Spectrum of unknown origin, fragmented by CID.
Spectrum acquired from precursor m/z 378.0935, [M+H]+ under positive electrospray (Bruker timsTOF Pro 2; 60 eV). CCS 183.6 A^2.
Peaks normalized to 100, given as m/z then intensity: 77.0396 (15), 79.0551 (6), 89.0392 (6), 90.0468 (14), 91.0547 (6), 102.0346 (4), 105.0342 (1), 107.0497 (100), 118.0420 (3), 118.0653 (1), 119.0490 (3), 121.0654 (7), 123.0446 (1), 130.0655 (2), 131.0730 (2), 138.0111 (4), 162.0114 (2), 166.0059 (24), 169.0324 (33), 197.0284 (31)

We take [M+H]+, so the intact neutral weighs 378.0935 - 1.0073 = 377.0862 Da.
Mass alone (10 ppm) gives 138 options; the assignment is C19H20ClNO3S, error +2.6 ppm, RDBE 10.
Sub-formulas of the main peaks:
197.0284 C9H9O3S+, loss of C10H12ClN
169.0324 C8H9O2S+, loss of C11H12ClNO
166.0059 C8H5ClNO+, loss of C11H16O2S
121.0654 C8H9O+, loss of C11H12ClNO2S
102.0346 C7H4N+, loss of C12H17ClO3S
91.0547 C7H7+, loss of C12H14ClNO3S; benzyl/tropylium
90.0468 C7H6+, loss of C12H15ClNO3S
89.0392 C7H5+, loss of C12H16ClNO3S
77.0396 C6H5+, loss of C13H16ClNO3S; phenyl
These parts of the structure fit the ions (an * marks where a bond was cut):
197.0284 *C(=O)c1cc(S(C)(=O)=O)ccc1C
169.0324 *c1cc(S(C)(=O)=O)ccc1C
121.0654 *C(=O)c1cc(*)ccc1C
91.0547 *c1ccc(C)c(*)c1
Compound: Cc1ccc(S(C)(=O)=O)cc1C(=O)N1CCCCc2cc(Cl)ccc21; Formula: C19H20ClNO3S
